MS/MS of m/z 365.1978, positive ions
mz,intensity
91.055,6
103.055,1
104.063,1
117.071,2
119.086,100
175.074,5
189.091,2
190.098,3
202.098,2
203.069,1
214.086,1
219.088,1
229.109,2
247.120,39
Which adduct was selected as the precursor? [M+H]+. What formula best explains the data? C21H24N4O2. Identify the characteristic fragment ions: 91.055 = benzyl/tropylium. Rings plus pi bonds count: 12. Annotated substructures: amide; benzene ring; pyridine; pyrazole. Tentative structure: Cc1ccc(CN(C)C(=O)c2cc(C3CC3)nc3c2c(=O)[nH]n3C)c(C)c1. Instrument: Bruker timsTOF Pro 2. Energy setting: 40 eV. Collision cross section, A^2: 189.6.
